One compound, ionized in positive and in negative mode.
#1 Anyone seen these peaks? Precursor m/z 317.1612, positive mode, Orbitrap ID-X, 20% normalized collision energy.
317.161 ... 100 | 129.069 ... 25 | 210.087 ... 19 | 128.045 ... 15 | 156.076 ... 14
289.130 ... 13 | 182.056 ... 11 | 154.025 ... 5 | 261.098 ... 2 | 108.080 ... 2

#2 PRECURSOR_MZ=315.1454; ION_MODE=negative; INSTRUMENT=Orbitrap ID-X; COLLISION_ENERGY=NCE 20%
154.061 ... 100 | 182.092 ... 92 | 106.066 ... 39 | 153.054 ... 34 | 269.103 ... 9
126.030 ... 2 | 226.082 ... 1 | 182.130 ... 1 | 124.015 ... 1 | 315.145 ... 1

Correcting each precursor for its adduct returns 316.1539 from 317.1612 as [M+H]+; 316.1527 from 315.1454 as [M-H]-.
Question: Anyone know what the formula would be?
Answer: C16H20N4O3
Question: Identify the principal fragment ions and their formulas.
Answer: from the [M+H]+ precursor, 289.130 C14H17N4O3+; 210.087 C9H12N3O3+; 182.056 C7H8N3O3+; 156.076 C6H10N3O2+
Question: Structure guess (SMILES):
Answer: CCOc1ncc(NC(=O)Nc2ccccc2C)c(OCC)n1
